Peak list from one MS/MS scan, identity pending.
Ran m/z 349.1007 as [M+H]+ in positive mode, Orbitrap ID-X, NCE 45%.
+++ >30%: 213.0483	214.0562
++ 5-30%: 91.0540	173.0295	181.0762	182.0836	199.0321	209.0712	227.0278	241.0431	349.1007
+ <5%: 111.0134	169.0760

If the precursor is [M+H]+, then M = 349.1007 - 1.0073 = 348.0934 Da.
Elemental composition C20H16N2O2S (+0.5 ppm, RDBE 14), picked from 57 formulas within 5 ppm.
Fragment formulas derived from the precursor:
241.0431 C13H9N2OS+, loss of C7H8O
227.0278 C12H7N2OS+, loss of C8H10O
214.0562 C12H10N2S+, loss of C8H7O2
213.0483 C12H9N2S+, loss of C8H8O2
199.0321 C11H7N2S+, loss of C9H10O2
91.0540 C7H7+, loss of C13H10N2O2S
Bond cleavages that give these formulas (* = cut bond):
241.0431 *C(=O)c1cc2c(C)nn(-c3ccccc3)c2s1
227.0278 *C(=O)c1cc2c(*)nn(-c3ccccc3)c2s1
214.0562 *c1cc2c(C)nn(-c3ccccc3)c2s1
213.0483 *c1cc2c(C)nn(-c3ccccc3)c2s1
Result: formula C20H16N2O2S, SMILES Cc1ccc(OC(=O)c2cc3c(C)nn(-c4ccccc4)c3s2)cc1
